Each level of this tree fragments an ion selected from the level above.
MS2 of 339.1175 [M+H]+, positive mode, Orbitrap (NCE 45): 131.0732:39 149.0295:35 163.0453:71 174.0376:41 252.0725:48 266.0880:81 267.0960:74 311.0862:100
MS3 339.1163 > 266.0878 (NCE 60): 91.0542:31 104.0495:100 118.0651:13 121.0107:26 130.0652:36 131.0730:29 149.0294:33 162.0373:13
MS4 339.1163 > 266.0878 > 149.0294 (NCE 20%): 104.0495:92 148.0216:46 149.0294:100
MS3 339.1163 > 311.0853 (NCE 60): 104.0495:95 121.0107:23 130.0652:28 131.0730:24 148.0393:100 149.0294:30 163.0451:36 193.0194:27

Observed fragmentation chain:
C19H19N2O2S+ -(C3H5O2)-> C16H14N2S+
C19H19N2O2S+ -(C2H4)-> C17H15N2O2S+
1. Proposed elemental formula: C19H18N2O2S
2. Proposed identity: Neuropathiazol
3. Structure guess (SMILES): CCOC(=O)c1ccc(N(C)c2csc(-c3ccccc3)n2)cc1
